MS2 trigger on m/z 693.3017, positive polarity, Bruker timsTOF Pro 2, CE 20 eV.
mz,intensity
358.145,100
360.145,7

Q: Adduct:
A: [2M+Na]+
Q: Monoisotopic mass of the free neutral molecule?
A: 335.1555
Q: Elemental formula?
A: C18H25NO3S
Q: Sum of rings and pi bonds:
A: 7
